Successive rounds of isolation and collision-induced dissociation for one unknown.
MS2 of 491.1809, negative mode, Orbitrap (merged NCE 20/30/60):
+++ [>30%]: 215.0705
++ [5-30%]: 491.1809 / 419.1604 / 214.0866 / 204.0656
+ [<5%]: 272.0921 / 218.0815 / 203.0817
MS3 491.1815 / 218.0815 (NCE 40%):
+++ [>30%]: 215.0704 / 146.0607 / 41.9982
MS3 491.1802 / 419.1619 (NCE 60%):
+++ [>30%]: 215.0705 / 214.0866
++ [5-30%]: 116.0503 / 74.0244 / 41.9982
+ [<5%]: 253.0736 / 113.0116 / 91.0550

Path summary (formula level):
C27H27N2O7-, minus C15H15NO4 gives C12H12NO3-
C27H27N2O7-, minus C3H4O2 gives C24H23N2O5-
adduct: [M-H]-
formula: C27H28N2O7
name: EiM07-17364
smiles: Cc1c(OCC(=O)NC(Cc2ccccc2)C(=O)NCCC(=O)O)ccc2c3c(c(=O)oc12)CCC3
